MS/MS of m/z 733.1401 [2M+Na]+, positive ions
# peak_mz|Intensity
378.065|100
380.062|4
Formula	C15H18ClN3O3S
Precursor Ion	C30H36Cl2N6NaO6S2+
Instrument	Bruker timsTOF Pro 2
Collision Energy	stepped 20/40/60 eV
Ccs	254.4
